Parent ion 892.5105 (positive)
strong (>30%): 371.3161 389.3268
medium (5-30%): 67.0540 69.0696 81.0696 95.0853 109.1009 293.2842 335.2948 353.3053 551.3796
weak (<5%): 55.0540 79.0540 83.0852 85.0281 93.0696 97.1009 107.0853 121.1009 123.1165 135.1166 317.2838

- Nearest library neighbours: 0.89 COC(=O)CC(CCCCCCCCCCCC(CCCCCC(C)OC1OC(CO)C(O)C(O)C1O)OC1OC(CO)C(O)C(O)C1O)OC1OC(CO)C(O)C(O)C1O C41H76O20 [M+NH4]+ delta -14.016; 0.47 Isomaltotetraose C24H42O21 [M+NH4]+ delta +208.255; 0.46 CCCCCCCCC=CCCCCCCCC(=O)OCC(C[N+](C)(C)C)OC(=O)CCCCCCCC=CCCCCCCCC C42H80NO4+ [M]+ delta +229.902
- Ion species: [M+NH4]+
- Candidate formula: C40H74O20
- formula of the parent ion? C40H78NO20+
- Interpreted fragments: 389.3268 C22H45O5+; 371.3161 C22H43O4+; 95.0853 C7H11+
- What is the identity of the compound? 3,15,21-tris[[(2R,3R,4S,5S,6R)-3,4,5-trihydroxy-6-(hydroxymethyl)oxan-2-yl]oxy]docosanoic acid
- Putative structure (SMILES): OC1C(OC(CCCCCCCCCCCC(CC(=O)O)OC2OC(CO)C(O)C(O)C2O)CCCCCC(C)OC2OC(CO)C(O)C(O)C2O)OC(CO)C(O)C1O
- Instrument: Orbitrap ID-X
- Energy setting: NCE 15/20/60 merged
